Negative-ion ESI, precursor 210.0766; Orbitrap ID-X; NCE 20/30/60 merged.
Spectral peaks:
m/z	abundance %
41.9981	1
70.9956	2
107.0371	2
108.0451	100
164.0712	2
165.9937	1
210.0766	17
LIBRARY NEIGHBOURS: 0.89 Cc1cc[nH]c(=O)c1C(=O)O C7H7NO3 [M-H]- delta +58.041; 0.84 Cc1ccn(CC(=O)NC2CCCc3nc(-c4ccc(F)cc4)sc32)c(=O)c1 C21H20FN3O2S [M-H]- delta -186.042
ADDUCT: [M-H]-
CANDIDATE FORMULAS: C5H14ClN5O2 (+1.3 ppm), C8H15F2NOS (-1.7 ppm), C10H13NO4 (-2.8 ppm), C11H14FNS (+3.7 ppm)
FORMULA: C10H13NO4
PRECURSOR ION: C10H12NO4-
FRAGMENTS: 108.0451 C6H6NO-
SMILES: Cc1cccc(=O)n1CC(C)(O)C(=O)O
